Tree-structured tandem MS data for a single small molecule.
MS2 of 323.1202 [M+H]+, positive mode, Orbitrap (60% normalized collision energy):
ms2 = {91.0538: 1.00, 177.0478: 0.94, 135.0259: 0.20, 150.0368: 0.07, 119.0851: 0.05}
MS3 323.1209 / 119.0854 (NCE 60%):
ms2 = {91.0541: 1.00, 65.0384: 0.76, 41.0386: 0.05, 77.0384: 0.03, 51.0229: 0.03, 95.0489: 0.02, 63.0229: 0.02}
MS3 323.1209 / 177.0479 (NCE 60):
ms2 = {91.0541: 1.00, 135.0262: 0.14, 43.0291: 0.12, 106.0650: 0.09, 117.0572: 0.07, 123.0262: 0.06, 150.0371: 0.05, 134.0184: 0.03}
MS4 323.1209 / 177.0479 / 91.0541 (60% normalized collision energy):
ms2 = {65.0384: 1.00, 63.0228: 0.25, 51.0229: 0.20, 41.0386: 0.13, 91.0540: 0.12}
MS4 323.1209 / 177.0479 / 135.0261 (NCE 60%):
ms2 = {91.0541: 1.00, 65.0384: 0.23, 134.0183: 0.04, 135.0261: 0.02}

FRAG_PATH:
C19H19N2OS+, minus C10H8N2OS gives C9H11+
C19H19N2OS+, minus C10H10O gives C9H9N2S+, minus C2H2N2S gives C7H7+
C19H19N2OS+, minus C10H10O gives C9H9N2S+, minus CH2N2 gives C8H7S+
Q: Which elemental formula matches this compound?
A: C19H18N2OS
Q: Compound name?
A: 2-phenyl-N-(4-phenyl-1,3-thiazol-2-yl)butanamide
Q: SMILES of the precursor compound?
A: CCC(C(=O)Nc1nc(-c2ccccc2)cs1)c1ccccc1
